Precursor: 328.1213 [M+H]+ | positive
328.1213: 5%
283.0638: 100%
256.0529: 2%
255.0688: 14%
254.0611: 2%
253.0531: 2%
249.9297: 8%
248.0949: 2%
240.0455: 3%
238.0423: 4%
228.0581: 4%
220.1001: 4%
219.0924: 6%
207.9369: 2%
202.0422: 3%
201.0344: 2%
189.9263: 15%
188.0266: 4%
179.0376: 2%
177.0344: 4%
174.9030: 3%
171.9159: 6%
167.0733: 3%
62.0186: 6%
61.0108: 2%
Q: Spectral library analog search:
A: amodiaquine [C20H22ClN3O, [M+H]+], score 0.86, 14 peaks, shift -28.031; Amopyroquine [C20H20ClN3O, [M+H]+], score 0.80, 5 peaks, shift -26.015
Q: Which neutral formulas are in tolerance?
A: C18H18ClN3O (+0.6 ppm), C17H18N3O2P (+1.1 ppm), C15H19ClFN3O2 (-2.9 ppm), C12H19F2NO7 (+3.3 ppm), C16H17N5OS (-4.2 ppm); 23 CHNOPSFCl formulas within 5 ppm
Q: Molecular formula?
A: C18H18ClN3O
Q: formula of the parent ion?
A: C18H19ClN3O+
Q: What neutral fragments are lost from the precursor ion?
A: C2H7N (dimethylamine or ethylamine) to 283.0638
Q: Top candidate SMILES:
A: CCNCc1cc(Nc2ccnc3cc(Cl)ccc23)ccc1O
Q: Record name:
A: desethylamodiaquine
Q: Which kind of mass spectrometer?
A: Orbitrap ID-X
Q: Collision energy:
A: merged NCE 20/30/60
